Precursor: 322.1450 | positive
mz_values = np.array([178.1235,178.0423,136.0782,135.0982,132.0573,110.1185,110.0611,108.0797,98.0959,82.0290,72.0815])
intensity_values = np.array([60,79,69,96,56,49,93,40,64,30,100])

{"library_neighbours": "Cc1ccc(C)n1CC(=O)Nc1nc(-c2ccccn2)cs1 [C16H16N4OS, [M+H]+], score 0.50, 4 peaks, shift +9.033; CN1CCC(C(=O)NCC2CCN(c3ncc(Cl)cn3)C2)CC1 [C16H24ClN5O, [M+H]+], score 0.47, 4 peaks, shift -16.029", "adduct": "[M+Na]+", "candidate_formulas": "C15H25NO3S (+0.9 ppm), C10H20F3N5O2 (-3.8 ppm), C13H22FN5S (-7.4 ppm), C14H28Cl2FN (-8.4 ppm); 22 CHNOPSFCl formulas within 10 ppm", "formula": "C15H25NO3S", "fragments": "178.1235 C11H16NO+; 132.0573 C9H8O+; 110.0611 C6H8NO+; 108.0797 C7H10N+; 98.0959 C6H12N+; 72.0815 C4H10N+", "smiles": "C=CCCC(=O)N(C1CCCCC1)C1CCS(=O)(=O)C1", "instrument": "Bruker timsTOF Pro 2", "collision_energy": "60 eV", "ccs": "177.7"}
